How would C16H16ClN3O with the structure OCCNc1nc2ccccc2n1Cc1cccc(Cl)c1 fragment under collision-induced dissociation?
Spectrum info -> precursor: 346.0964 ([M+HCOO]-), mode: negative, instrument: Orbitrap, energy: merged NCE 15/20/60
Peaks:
- above 30% of base peak: 300.0910 [C16H15ClN3O-]
- 5-30%: 144.0561 [C8H6N3-] / 131.0483 [C7H5N3-] / 44.9977
